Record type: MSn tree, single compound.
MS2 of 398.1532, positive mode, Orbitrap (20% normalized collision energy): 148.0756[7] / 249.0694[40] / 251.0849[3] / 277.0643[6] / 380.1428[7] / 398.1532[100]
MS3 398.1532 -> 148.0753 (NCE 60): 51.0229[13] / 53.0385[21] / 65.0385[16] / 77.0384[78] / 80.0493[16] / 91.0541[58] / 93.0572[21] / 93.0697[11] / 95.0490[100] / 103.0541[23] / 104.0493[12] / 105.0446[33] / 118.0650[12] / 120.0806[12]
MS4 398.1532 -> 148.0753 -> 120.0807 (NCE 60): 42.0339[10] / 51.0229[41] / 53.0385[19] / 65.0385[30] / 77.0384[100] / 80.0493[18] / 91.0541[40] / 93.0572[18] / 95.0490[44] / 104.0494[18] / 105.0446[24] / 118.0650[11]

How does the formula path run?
C21H24N3O3S+ -(C12H14N2O2S)-> C9H10NO+ -(CO)-> C8H10N+
Which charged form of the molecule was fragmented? [M+H]+. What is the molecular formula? C21H23N3O3S. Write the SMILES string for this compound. COc1ccc(OC)c(Nc2nc(CC(=O)Nc3cccc(C)c3C)cs2)c1.
